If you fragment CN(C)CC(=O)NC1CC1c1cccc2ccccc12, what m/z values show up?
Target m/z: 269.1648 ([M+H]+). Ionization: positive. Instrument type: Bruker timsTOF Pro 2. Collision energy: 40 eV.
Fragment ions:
TALL (over 30%) at m/z 152.0623 [C12H8+], 165.0701 [C13H9+], 167.0858 [C13H11+].
MEDIUM (5 to 30%) at m/z 141.0705 [C11H9+], 151.0557 [C12H7+].
CCS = 166.5
